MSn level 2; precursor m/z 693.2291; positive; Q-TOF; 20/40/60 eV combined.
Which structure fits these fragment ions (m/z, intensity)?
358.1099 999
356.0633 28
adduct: [2M+Na]+
formula: C15H15F2N5O2
